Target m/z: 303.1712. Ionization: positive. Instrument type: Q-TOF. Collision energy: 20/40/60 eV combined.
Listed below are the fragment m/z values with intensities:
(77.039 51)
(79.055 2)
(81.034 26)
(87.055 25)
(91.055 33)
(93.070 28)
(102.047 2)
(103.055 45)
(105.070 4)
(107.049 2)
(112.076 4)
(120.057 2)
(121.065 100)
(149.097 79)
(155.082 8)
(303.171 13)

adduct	[M+H]+
formula	C17H22N2O3
name	1-[1-(3-ethoxyphenyl)ethyl]-3-[(furan-2-yl)methyl]-3-methylurea
smiles	CCOc1cccc(C(C)NC(=O)N(C)Cc2ccco2)c1
